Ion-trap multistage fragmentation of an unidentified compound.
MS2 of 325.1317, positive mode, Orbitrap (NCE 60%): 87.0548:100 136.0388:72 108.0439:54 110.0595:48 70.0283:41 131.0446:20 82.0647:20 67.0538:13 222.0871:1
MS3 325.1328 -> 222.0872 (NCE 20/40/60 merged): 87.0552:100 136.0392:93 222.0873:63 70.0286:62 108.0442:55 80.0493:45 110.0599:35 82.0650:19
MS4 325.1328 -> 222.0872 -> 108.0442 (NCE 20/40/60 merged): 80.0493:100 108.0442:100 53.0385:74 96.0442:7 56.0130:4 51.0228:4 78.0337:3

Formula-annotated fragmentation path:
C14H21N4O3S+ -(C4H9NS)-> C10H12N3O3+ -(C4H6N2O2)-> C6H6NO+
Which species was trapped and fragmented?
[M+H]+
Provide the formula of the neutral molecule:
C14H20N4O3S
Structure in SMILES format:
O=C1NCCN1C(=O)NCC(c1ccco1)N1CCSCC1
